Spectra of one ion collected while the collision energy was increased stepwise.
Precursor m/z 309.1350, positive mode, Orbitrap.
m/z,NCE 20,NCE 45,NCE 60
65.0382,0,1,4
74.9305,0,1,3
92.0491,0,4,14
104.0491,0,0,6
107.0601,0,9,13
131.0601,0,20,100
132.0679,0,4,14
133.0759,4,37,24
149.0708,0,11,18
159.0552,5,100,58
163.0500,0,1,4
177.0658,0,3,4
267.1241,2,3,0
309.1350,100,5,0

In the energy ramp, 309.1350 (C17H17N4O2+) starts as the base peak and 131.0601 (C8H7N2+) ends as it.
Adduct	[M+H]+
Fragments	159.0552 C9H7N2O+; 149.0708 C8H9N2O+; 133.0759 C8H9N2+; 132.0679 C8H8N2+; 131.0601 C8H7N2+; 107.0601 C6H7N2+; 92.0491 C6H6N+
Formula	C17H16N4O2
Smiles	CC(=O)Nc1ccc(NC(=O)c2cccc3ncn(C)c23)cc1
